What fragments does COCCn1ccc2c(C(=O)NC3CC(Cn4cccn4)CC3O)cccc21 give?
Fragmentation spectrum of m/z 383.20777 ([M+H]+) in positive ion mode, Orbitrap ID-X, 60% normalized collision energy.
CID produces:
tall, 30-100%: 202.08624, 129.05689, 79.05385, 69.04437, 192.10160. medium, 5-30%: 174.09112, 144.08043, 95.04872, 160.07524, 116.04907, 161.04678, 134.05954.
